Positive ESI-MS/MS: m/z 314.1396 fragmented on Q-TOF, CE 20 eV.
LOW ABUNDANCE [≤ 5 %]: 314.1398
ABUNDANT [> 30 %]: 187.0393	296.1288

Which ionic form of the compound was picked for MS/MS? [M+H]+. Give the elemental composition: C18H19NO4. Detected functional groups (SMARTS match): amide, alcohol, benzene ring, pyrrolidine, furan. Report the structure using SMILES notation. O=C(c1ccc(Oc2ccccc2)o1)N1CCC(O)(C2CC2)C1.
